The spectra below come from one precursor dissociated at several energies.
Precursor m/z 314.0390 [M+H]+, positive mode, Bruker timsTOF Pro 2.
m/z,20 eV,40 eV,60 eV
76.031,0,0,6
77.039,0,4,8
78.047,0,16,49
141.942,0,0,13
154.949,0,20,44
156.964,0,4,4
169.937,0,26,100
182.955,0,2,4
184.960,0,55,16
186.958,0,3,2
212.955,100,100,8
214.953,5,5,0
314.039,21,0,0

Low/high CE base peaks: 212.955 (C8H6BrO2+) / 169.937 (C6H3BrO+).
Major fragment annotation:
212.955 C8H6BrO2+; 184.960 C7H6BrO+; 169.937 C6H3BrO+; 154.949 C6H4Br+; 141.942 C5H3Br+; 78.047 C6H6+
Give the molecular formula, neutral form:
C13H16BrNO3
Canonical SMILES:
COc1ccc(Br)c(C(=O)N2CCOC(C)C2)c1
